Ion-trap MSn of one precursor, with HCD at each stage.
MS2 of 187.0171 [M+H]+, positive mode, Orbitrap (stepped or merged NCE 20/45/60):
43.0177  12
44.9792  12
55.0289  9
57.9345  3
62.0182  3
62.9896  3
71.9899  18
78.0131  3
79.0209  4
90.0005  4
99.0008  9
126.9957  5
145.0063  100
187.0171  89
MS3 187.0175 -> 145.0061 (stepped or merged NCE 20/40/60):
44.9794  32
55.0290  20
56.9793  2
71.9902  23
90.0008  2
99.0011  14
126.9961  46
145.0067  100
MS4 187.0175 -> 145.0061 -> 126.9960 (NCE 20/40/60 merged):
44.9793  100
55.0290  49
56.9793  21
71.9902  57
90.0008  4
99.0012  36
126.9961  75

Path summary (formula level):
C6H7N2O3S+ -(C2H2O)-> C4H5N2O2S+ -(H2O)-> C4H3N2OS+
formula	C6H6N2O3S
smiles	CC(=O)Nc1nc(C(=O)O)cs1
